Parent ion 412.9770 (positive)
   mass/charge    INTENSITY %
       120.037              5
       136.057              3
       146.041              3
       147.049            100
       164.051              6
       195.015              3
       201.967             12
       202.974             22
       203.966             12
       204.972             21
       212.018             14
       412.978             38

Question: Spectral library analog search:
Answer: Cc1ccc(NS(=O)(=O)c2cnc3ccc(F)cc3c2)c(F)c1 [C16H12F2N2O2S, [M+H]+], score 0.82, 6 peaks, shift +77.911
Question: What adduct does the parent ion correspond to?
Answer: [M+H]+
Question: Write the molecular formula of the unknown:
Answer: C16H11BrF2N2O2S
Question: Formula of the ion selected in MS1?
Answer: C16H12BrF2N2O2S+
Question: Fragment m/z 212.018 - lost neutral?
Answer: C7H5BrFN
Question: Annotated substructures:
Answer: aniline nitrogen, sulfonamide, benzene ring, pyridine, aryl fluoride, aryl bromide
Question: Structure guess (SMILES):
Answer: CN(c1ccc(Br)cc1F)S(=O)(=O)c1cnc2ccc(F)cc2c1
Question: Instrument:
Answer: Bruker timsTOF Pro 2
Question: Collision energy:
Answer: 20/40/60 eV combined
Question: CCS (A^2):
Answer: 181.5
